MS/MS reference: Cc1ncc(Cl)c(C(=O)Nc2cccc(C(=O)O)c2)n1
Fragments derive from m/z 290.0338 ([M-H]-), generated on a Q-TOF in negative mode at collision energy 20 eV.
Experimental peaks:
118.030(10) <C7H4NO->;127.007(100) <C5H4ClN2->;162.020(29) <C8H4NO3->;210.066(60) <C12H8N3O->;246.045(30) <C12H9ClN3O->;290.034(40) <C13H9ClN3O3->
Ion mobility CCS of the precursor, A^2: 173.0
